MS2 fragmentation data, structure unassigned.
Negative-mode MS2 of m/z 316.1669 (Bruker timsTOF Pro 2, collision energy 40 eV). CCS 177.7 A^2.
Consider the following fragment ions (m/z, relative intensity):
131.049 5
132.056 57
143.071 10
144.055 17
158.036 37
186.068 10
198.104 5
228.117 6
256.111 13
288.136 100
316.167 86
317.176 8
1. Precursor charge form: [M-H]-
2. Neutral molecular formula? C17H23N3O3
3. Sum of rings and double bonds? 8
4. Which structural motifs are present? amide; methoxy; benzene ring; imidazole
5. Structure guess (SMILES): C1COCCC1(COC)C(=O)Nc1nc2ccccc2n1CC
